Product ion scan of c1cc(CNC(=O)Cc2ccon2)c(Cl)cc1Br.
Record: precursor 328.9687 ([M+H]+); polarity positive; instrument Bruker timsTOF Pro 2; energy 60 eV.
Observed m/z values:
         m/z    Intensity   assignment
      89.039          999        C7H5+
      89.047          128
     118.064           37
     124.004           58
     124.007          333      C7H5Cl+
     126.008           40
     166.950           87      C7H4Br+
     202.928           59    C7H5BrCl+
     204.916          175
     206.924           65
CCS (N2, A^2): 164.4
